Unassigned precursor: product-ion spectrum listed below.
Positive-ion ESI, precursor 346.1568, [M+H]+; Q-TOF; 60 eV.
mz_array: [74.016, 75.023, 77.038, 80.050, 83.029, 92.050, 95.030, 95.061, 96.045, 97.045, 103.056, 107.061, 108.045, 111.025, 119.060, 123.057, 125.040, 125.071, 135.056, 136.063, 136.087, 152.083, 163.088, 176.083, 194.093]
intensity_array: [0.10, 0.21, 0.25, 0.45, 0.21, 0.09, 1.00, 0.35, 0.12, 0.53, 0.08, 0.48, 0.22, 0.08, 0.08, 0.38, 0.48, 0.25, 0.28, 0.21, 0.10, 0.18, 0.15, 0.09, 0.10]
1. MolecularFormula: C18H20FN3O3
2. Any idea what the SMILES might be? CC(=O)N1CCc2c(ncn(CCCOc3ccc(F)cc3)c2=O)C1
